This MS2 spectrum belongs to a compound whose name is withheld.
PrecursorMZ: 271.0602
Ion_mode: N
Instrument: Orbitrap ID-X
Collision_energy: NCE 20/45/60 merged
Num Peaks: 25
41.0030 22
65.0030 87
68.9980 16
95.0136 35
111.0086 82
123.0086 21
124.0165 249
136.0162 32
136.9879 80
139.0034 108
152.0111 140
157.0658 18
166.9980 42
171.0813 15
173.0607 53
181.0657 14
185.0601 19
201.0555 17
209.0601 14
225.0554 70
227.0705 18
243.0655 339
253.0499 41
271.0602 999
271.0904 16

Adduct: [M-H]-
Formula: C15H12O5
Np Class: Shikimates and Phenylpropanoids; Flavonoids
Groups: ketone, phenol, benzene ring
Smiles: c1ccccc1C1CC(=O)c2c(cc(O)c(O)c2O)O1
Name: (2S)-dihydrobaicalein
